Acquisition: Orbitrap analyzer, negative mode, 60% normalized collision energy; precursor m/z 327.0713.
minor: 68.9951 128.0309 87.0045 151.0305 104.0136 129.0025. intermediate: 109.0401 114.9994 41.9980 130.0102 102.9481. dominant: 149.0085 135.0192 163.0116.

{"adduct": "[M-H]-", "candidate_formulas": "C13H11F3N4O3 (+0.8 ppm), C8H12ClF3N8O (+3.4 ppm), C17H19Cl2FO (-3.4 ppm); 43 CHNOPSFCl formulas within 5 ppm", "formula": "C13H11F3N4O3", "fragments": "109.0401 C5H5N2O-, 68.9951 CF3-, 41.9980 CNO-", "diagnostic_ions": "41.9980 = cyanate", "smiles": "CC(C(=O)Nc1ncccc1O)n1nc(C(F)(F)F)ccc1=O"}
